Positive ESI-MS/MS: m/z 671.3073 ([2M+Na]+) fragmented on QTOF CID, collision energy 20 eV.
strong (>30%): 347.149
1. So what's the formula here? C18H20N4O2
2. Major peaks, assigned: 347.149 C18H20N4NaO2+
